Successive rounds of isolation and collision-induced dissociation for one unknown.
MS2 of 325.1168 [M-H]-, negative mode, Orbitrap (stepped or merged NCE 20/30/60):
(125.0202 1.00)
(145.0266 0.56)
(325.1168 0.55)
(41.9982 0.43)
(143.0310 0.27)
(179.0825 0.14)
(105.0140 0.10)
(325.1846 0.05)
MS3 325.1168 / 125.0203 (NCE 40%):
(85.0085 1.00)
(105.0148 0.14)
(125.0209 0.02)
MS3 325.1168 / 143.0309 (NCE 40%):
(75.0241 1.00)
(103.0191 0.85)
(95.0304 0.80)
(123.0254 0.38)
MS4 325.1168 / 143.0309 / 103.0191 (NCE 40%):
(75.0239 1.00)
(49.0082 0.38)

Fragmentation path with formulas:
C16H16F3N2O2-, minus C9H13FN2O2 gives C7H3F2-
Formula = C16H17F3N2O2
Name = 3-(difluoromethyl)-2-fluoro-N-{6-oxo-5-azaspiro[3.5]nonan-9-yl}benzamide
Smiles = O=C1CCC(NC(=O)c2cccc(C(F)F)c2F)C2(CCC2)N1
